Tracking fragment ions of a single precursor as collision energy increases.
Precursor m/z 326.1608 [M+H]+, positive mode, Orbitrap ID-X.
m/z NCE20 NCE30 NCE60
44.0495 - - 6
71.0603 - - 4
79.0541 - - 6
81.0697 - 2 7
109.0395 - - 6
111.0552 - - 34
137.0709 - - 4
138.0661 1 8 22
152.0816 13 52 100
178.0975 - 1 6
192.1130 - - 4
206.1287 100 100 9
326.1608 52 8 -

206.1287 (C11H16N3O+) rules the low-energy spectrum, and 152.0816 (C7H10N3O+) rules the high-energy one.
Q: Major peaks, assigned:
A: 206.1287 C11H16N3O+; 152.0816 C7H10N3O+; 138.0661 C6H8N3O+; 111.0552 C5H7N2O+
Q: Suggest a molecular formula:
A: C17H19N5O2
Q: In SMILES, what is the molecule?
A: COc1cc(N2CCCC(COc3cc(C#N)ccn3)C2)ncn1
